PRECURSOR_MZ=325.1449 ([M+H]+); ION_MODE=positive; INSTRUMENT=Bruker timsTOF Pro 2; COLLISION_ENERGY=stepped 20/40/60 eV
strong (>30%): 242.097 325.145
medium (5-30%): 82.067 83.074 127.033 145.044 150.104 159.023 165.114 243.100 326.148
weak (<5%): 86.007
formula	C13H20N6O2S
groups	sulfonamide; piperidine; imidazole
smiles	Cc1nc(C2CCCCN2S(=O)(=O)c2cn(C)c(C)n2)n[nH]1
